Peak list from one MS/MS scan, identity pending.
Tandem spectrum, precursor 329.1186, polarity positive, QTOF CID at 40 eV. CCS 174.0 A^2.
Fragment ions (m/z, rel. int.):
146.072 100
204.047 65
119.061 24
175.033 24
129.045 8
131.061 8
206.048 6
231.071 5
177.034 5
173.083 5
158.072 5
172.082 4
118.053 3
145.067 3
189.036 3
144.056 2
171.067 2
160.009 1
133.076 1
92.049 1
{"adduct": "[M+H]+", "neutral_mass": "328.1106", "precursor_ion": "C15H17N6OS+", "fragments": "231.071 C11H11N4S+, 173.083 C9H9N4+", "formula": "C15H16N6OS", "rdbe": "11", "groups": "thioether, benzene ring, imidazole", "smiles": "CCc1noc(C(C)Sc2nnc3n(C)c4ccccc4n23)n1"}
